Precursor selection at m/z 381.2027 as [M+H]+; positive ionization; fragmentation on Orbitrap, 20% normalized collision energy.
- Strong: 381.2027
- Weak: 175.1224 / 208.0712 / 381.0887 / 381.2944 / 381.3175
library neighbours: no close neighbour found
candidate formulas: C20H24N6O2 (-1.7 ppm), C22H27F3O2 (-2.3 ppm), C20H26F6 (+4.1 ppm), C18H37O2PS2 (-4.8 ppm); 34 CHNOPSFCl formulas within 5 ppm
formula: C20H24N6O2
